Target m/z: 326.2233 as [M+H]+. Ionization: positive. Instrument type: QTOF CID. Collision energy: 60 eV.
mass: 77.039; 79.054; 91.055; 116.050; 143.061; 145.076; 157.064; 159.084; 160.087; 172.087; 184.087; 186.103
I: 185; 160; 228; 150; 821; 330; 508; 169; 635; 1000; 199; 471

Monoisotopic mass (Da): 325.2154
Ion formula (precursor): C20H28N3O+
Assigned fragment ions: 186.103 C11H12N3+, 184.087 C11H10N3+, 172.087 C10H10N3+, 160.087 C9H10N3+, 145.076 C9H9N2+, 143.061 C9H7N2+, 91.055 C7H7+, 77.039 C6H5+
Note: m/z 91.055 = C7H7+
Seeing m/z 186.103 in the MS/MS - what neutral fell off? C9H16O
Any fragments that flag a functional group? 77.039 = phenyl
State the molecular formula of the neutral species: C20H27N3O
Index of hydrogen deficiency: 9
Groups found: alcohol; benzene ring; pyrrolidine; pyrimidine
Structure, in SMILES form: Cc1ccc2ncnc(N3CCCC3C3CC(C)CCC3O)c2c1
